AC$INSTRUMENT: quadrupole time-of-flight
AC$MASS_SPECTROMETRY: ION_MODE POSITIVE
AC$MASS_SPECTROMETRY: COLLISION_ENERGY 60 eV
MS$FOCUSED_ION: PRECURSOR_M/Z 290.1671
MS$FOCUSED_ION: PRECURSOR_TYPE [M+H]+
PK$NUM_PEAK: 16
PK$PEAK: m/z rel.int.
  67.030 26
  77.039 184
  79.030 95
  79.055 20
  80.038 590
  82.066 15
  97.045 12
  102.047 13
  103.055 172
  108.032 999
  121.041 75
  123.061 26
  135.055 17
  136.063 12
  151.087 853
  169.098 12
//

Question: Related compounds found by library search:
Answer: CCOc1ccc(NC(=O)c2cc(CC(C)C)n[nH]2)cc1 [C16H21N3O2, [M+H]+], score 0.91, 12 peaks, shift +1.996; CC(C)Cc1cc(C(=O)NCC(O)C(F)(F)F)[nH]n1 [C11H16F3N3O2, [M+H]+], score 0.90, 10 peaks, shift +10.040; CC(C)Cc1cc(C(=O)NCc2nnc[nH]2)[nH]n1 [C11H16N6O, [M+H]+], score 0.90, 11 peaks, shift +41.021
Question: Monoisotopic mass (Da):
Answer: 289.1590
Question: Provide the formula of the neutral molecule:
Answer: C16H20FN3O
Question: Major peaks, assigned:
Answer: 151.087 C8H11N2O+; 121.041 C6H5N2O+; 108.032 C5H4N2O+
Question: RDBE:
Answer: 8
Question: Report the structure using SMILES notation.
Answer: CC(C)Cc1cc(C(=O)NCCc2ccc(F)cc2)[nH]n1
Question: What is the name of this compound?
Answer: N-[2-(4-fluorophenyl)ethyl]-3-(2-methylpropyl)-1H-pyrazole-5-carboxamide
